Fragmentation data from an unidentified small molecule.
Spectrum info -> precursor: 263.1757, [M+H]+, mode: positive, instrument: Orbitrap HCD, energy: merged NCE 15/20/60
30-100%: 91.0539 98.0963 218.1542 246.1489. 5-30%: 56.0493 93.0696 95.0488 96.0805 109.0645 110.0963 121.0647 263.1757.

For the [M+H]+ case the neutral comes to 263.1757 - 1.0073 = 262.1684 Da.
Q: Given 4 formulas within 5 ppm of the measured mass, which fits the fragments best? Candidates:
C15H22N2O2 +1.1 ppm, 100%
C8H22N8S -1.5 ppm, 67%
C12H23FN2O3 -3.2 ppm, 76%
Highest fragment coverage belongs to C15H22N2O2, which deviates by +1.1 ppm and has RDBE 6.
Top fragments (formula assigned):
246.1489 C15H20NO2+, loss of ammonia (H3N)
218.1542 C14H20NO+, loss of formamide (or NH3 + CO) (CH3NO)
121.0647 C8H9O+, loss of C7H14N2O
109.0645 C7H9O+, loss of C8H14N2O
98.0963 C6H12N+, loss of C9H11NO2
95.0488 C6H7O+, loss of C9H16N2O
93.0696 C7H9+, loss of C8H14N2O2
91.0539 C7H7+, loss of C8H16N2O2; benzyl/tropylium
56.0493 C3H6N+, loss of C12H17NO2
Pretty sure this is {3-[2-(4-methylpiperidin-1-yl)-2-oxoethoxy]benzyl}amine, C15H22N2O2, SMILES CC1CCN(C(=O)COc2cccc(CN)c2)CC1.
